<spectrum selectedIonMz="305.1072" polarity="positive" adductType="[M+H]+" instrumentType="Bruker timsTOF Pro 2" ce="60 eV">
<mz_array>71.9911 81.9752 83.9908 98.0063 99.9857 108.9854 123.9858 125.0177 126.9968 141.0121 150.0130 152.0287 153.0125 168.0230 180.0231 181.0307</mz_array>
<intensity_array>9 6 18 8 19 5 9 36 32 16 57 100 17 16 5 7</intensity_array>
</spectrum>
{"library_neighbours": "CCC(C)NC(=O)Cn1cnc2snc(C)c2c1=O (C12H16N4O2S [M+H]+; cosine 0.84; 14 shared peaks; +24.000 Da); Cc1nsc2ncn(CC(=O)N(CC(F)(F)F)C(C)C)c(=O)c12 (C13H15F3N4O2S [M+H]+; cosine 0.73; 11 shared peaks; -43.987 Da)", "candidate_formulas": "C14H22ClO3P (+1.4 ppm), C14H16N4O2S (+1.7 ppm), C9H16F4N4OS (+6.0 ppm), C16H14F2N2O2 (-7.9 ppm); 51 CHNOPSFCl formulas within 10 ppm", "formula": "C14H16N4O2S", "groups": "amide, pyrimidine", "name": "2-{3-methyl-4-oxo-4H,5H-[1,2]thiazolo[5,4-d]pyrimidin-5-yl}-N,N-bis(prop-2-en-1-yl)acetamide", "smiles": "C=CCN(CC=C)C(=O)Cn1cnc2snc(C)c2c1=O"}
